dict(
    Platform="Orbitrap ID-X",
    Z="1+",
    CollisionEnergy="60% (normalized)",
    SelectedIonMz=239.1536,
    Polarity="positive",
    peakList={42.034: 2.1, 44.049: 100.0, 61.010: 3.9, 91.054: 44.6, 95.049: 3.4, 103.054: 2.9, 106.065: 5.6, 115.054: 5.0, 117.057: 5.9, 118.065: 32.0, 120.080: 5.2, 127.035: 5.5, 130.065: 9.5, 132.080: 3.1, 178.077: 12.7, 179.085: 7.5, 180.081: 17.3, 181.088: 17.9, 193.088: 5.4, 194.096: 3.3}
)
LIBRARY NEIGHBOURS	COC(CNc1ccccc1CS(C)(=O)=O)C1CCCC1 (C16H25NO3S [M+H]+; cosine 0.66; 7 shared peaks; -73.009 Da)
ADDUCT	[M+H]+
FORMULA	C16H18N2
FRAGMENTS	118.065 C8H8N+, 91.054 C7H7+, 44.049 C2H6N+
SMILES	CN1Cc2c(N)cccc2C(c2ccccc2)C1
NAME	Nomifensine
